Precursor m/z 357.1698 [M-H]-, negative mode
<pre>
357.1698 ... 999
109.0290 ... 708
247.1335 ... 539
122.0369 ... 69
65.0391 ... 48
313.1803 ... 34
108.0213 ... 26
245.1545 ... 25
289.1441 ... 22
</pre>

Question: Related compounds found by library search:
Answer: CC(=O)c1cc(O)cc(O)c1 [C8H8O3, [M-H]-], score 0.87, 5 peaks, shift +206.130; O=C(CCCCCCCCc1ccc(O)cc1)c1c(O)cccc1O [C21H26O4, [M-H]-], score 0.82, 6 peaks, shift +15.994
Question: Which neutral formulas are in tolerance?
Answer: C19H28F2O2S (-2.0 ppm), C15H19FN10 (-2.1 ppm), C12H25F3N6OS (+2.3 ppm), C10H28ClN8O2P (+2.6 ppm), C21H26O5 (-2.6 ppm); 30 CHNOPSFCl formulas within 5 ppm
Question: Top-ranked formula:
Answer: C21H26O5
Question: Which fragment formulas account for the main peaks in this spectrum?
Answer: 313.1803 C20H25O3-, 247.1335 C15H19O3-, 122.0369 C7H6O2-, 109.0290 C6H5O2-, 65.0391 C5H5-
Question: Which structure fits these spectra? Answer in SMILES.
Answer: O=C(CCCCCCCCc1ccc(O)c(O)c1)c1c(O)cccc1O
Question: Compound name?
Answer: Malabaricone C
Question: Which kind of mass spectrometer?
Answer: Orbitrap ID-X
Question: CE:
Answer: stepped or merged NCE 20/45/60
